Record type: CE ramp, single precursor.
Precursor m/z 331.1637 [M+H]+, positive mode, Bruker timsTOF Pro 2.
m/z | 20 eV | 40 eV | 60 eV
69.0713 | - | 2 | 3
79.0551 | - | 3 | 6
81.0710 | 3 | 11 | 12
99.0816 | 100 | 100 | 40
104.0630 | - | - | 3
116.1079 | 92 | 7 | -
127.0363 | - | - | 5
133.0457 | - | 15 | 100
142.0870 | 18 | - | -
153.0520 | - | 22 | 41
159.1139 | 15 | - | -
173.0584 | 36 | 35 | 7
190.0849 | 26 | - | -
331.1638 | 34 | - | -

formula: C16H21F3N2O2
smiles: CC(NC(=O)NCC1CCOCC1)c1ccc(C(F)(F)F)cc1
